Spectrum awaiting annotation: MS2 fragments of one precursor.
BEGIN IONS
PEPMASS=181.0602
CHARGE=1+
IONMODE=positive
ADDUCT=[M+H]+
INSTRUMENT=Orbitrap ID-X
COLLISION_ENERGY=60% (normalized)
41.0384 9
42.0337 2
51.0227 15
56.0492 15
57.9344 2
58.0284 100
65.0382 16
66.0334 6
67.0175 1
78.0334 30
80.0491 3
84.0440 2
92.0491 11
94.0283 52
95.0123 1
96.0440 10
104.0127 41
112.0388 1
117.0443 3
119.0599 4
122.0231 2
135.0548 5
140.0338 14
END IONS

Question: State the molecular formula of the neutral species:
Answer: C8H8N2O3
Question: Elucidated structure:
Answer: c1cc(C(=O)O)nc(C(=O)NC)c1
